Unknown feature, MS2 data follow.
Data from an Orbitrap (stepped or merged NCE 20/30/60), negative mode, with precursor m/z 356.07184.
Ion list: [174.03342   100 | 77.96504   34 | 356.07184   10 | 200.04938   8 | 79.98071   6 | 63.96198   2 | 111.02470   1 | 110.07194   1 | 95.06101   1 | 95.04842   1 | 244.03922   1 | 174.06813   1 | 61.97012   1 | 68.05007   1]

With [M-H]- as the ion type, we get M = 356.07184 + 1.0073 = 357.0791.
Taking C14H16FN3O5S from the 56 candidates at 5 ppm (-1.0 ppm error, RDBE 8).
My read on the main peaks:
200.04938 C7H10N3O2S-, loss of C7H5FO3
174.03342 C5H8N3O2S-, loss of C9H7FO3
79.98071 H2NO2S-, loss of C14H13FN2O3
77.96504 NO2S-, loss of C14H15FN2O3
Fragment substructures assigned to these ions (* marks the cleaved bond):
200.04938 *C(*)CNS(=O)(=O)c1c(C)cnn1C
174.03342 *NS(=O)(=O)c1c(C)cnn1C
79.98071 *NS(*)(=O)=O
77.96504 *NS(*)(=O)=O
The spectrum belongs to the C14H16FN3O5S compound c1(C)cnn(C)c1S(=O)(=O)NCC(Oc1ccc(F)cc1)C(=O)O.
Be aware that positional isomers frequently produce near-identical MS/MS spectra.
